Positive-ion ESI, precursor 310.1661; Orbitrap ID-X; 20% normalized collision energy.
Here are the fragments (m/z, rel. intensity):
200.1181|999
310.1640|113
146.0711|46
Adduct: [M+H]+
Formula: C17H19N5O
Smiles: Cc1cnc(OCC2CCCN(c3ccc(C#N)cn3)C2)nc1
